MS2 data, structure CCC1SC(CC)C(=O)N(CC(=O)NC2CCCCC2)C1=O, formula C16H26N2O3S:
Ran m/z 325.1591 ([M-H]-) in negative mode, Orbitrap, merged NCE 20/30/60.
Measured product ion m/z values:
<peaks>
  <p mz="325.1600" intensity="999"/>
  <p mz="291.1716" intensity="797"/>
  <p mz="143.0531" intensity="423"/>
  <p mz="255.1169" intensity="258"/>
  <p mz="181.0980" intensity="235"/>
  <p mz="267.0808" intensity="202"/>
  <p mz="166.0868" intensity="139"/>
  <p mz="137.0477" intensity="133"/>
</peaks>
